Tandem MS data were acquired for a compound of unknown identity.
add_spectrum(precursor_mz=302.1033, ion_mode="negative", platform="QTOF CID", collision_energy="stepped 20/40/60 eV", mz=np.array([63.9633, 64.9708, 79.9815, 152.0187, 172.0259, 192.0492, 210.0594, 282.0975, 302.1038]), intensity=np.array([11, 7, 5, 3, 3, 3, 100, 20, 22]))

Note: [M-H]- assumed; M = 302.1033 + 1.0073 = 303.1106 Da.
Accurate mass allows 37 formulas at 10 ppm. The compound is C14H19F2NO2S (+0.4 ppm, 5 rings plus double bonds).
Explaining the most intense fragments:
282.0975 C14H17FNO2S-, loss of hydrogen fluoride (FH)
210.0594 C10H12NO2S-, loss of C4H6F2
152.0187 C4H7FNO2S-, loss of C10H11F
79.9815 H2NO2S-, loss of C14H16F2
64.9708 HO2S-, loss of C14H17F2N
63.9633 O2S-, loss of C14H18F2N
Spectrum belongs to 3,3-difluoro-N-(1,2,3,4-tetrahydronaphthalen-1-yl)butane-1-sulfonamide (C14H19F2NO2S); structure given as CC(F)(F)CCS(=O)(=O)NC1CCCc2ccccc21.
